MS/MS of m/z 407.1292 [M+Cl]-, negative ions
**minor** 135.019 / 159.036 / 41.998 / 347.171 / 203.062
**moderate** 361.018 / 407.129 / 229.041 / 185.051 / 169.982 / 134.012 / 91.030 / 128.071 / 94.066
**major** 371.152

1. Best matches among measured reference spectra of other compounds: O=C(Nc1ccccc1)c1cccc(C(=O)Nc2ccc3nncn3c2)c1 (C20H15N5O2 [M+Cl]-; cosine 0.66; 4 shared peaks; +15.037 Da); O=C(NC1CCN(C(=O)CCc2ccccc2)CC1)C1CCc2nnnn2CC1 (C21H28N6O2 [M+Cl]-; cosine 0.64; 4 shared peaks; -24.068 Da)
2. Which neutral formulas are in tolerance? C19H21FN4O3 (+0.1 ppm), C15H26F2O8 (+0.6 ppm), C15H25F4N2O2P (+2.2 ppm), C14H21F5N4O2 (+3.6 ppm), C18H26ClFN2O3 (-4.8 ppm); 42 CHNOPSFCl formulas within 5 ppm
3. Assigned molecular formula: C19H21FN4O3
4. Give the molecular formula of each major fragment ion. 371.152 C19H20FN4O3-; 185.051 C11H6FN2-; 91.030 C5H3N2-
5. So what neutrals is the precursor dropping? ClH (hydrogen chloride) to 371.152
6. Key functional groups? tertiary amine; urea; benzene ring; pyridine; piperazine; morpholine; aryl fluoride
7. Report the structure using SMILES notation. O=C(Nc1ccc(Oc2ccc(F)cc2)nc1)N1CCN2CCOCC2C1
8. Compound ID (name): N-[6-(4-fluorophenoxy)pyridin-3-yl]-octahydropyrazino[2,1-c][1,4]oxazine-8-carboxamide
9. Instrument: Orbitrap ID-X
10. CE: merged NCE 15/20/60
